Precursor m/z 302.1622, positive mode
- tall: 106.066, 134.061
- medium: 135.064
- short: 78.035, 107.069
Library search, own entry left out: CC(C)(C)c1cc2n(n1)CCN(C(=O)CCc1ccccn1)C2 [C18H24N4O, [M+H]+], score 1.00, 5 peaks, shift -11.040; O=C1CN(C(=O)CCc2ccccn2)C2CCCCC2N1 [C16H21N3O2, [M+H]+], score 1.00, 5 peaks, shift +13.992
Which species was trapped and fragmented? [M+H]+
What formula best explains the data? C15H19N5O2
Canonical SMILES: O=C(CCc1ccccn1)N1CCC(c2nc(=O)[nH][nH]2)CC1
Instrument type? Bruker timsTOF Pro 2
Collision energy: 40 eV
CCS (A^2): 164.3
